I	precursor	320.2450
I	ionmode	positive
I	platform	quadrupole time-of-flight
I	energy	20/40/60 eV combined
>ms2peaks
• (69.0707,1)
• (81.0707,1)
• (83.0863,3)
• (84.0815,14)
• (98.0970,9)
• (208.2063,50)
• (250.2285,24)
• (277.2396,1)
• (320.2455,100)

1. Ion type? [M+H]+
2. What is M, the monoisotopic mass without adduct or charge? 319.2372
3. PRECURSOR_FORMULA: C17H30N5O+
4. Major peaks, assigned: 208.2063 C14H26N+; 98.0970 C6H12N+; 84.0815 C5H10N+
5. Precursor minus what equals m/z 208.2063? C3H4N4O
6. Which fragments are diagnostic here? 84.0815 = tetrahydropyridinium (piperidine type)
7. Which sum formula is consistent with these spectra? C17H29N5O
8. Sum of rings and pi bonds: 6
9. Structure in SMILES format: NC(=O)c1ncn(C2CCCN(CCCC3CCCCC3)C2)n1
